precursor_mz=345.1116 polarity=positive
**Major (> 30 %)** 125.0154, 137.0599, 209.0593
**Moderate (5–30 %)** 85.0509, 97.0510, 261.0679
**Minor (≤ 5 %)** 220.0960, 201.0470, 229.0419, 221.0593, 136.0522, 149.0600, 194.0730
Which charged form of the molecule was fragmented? [M+H]+. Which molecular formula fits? C17H17ClN4O2. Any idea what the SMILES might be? COc1cccc(CNc2ncn[nH]2)c1OCc1ccc(Cl)cc1. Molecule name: N-{2-[(4-chlorobenzyl)oxy]-3-methoxybenzyl}-4H-1,2,4-triazol-3-amine. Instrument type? Orbitrap ID-X. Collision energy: NCE 30.
